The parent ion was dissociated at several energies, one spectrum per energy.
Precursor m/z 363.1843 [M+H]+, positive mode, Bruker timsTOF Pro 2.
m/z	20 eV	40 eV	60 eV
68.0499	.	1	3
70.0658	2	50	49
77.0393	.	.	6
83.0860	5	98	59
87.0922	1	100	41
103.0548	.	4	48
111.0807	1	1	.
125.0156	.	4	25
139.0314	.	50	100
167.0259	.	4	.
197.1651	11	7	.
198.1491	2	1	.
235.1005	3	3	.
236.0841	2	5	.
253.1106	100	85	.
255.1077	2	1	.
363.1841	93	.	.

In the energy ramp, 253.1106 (C13H18ClN2O+) starts as the base peak and 139.0314 (C8H8Cl+) ends as it.
{"formula": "C20H27ClN2O2", "smiles": "O=C(CCc1ccccc1Cl)NC1CCN(C(=O)C2CCCCC2)C1"}
